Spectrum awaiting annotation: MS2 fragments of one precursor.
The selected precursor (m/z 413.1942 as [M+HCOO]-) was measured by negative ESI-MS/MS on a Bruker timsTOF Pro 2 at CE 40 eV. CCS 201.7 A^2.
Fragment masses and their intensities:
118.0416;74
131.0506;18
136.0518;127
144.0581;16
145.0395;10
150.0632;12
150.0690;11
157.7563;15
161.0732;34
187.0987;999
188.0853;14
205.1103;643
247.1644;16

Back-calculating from [M+HCOO]-, 413.1942 - 44.9982 yields a neutral mass of 368.1960 Da.
Candidates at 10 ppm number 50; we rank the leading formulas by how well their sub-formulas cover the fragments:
C19H24N6O2 -0.2 ppm, 99%
C14H25ClN10 +2.1 ppm, 99%
C18H28N2O6 +3.4 ppm, 99%
C17H23F3N6 +6.4 ppm, 99%
C19H24N6O2 or C14H25ClN10? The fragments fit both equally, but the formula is C19H24N6O2 (-0.2 ppm, RDBE 11).
Taking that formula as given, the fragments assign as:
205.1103 C10H13N4O-, loss of C10H12N2O3
187.0987 C10H11N4-, loss of C10H14N2O4
161.0732 C9H9N2O-, loss of C11H16N4O3
136.0518 C6H6N3O-, loss of C14H19N3O3
118.0416 C6H4N3-, loss of C14H21N3O4
With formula C19H24N6O2, the structure that explains the spectrum is CCc1cnccc1CNC(=O)N1CCN(c2ncccc2C(N)=O)CC1.
